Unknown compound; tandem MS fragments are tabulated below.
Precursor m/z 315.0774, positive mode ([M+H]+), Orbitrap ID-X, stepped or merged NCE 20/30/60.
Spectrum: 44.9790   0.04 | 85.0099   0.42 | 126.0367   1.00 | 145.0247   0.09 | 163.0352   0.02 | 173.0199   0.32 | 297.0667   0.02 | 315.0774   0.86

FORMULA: C14H13F3N2OS
SMILES: Cc1nc(CCNC(=O)c2ccc(C(F)(F)F)cc2)cs1
